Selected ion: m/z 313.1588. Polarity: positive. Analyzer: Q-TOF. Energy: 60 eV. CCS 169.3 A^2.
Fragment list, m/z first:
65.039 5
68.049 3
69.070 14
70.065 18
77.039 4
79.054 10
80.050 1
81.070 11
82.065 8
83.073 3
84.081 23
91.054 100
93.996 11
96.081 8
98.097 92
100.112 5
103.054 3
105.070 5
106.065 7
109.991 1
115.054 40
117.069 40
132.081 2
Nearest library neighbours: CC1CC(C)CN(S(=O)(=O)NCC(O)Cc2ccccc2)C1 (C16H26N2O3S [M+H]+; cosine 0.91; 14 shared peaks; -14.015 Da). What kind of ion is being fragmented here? [M+H]+. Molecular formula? C15H24N2O3S. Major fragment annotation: 117.069 C9H9+, 115.054 C9H7+, 98.097 C6H12N+, 91.054 C7H7+, 84.081 C5H10N+. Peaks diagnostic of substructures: 91.054 = benzyl/tropylium; 84.081 = tetrahydropyridinium (piperidine type). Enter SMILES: CC1CCCN(S(=O)(=O)NCC(O)Cc2ccccc2)C1.
